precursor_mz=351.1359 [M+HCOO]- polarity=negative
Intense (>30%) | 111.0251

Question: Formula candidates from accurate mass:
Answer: C16H19FN2O3 (-0.9 ppm), C12H15FN8O (+7.9 ppm), C16H22N2O2S (-8.2 ppm); 32 CHNOPSFCl formulas within 10 ppm
Question: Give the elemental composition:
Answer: C16H19FN2O3
Question: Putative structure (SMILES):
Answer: CCC(CNC(=O)Cc1cc(C)on1)Oc1cccc(F)c1
Question: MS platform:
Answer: Bruker timsTOF Pro 2
Question: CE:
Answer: 20 eV
Question: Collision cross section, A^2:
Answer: 183.2
